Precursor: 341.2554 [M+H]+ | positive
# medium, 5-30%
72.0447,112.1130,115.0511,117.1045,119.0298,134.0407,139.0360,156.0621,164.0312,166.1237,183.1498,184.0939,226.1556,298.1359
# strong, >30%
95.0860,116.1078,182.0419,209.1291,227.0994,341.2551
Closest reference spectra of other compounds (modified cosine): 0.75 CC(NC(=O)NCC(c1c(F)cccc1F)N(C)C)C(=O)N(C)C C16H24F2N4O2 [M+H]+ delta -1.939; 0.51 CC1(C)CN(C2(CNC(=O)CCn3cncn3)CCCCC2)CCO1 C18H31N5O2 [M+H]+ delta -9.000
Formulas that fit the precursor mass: C14H33FN4O4 (-1.4 ppm), C17H32N4O3 (+2.0 ppm), C15H29FN8 (-5.3 ppm), C17H35ClF2N2 (+7.2 ppm), C13H28N10O (+9.9 ppm); 14 CHNOPSFCl formulas within 10 ppm
What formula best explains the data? C17H32N4O3
Major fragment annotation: 226.1556 C11H20N3O2+; 209.1291 C11H17N2O2+; 183.1498 C10H19N2O+; 116.1078 C6H14NO+; 115.0511 C4H7N2O2+; 112.1130 C7H14N+; 95.0860 C7H11+; 72.0447 C3H6NO+
Suggested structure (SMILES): CC1(C)CN(C2(CNC(=O)CCNC(N)=O)CCCCC2)CCO1
MS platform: Bruker timsTOF Pro 2
Collision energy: stepped 20/40/60 eV
CCS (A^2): 181.5
